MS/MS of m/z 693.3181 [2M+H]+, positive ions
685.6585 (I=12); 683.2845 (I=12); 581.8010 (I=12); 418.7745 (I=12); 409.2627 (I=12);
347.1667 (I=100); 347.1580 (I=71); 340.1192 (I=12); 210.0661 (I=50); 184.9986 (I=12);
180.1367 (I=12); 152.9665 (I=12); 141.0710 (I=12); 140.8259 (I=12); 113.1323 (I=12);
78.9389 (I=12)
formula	C18H23ClN4O
smiles	c1cc(C2CN(Cc3nnc4n3CCCCC4)CCO2)ccc1Cl
instrument	Bruker timsTOF Pro 2
collision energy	20/40/60 eV combined
ccs	243.9
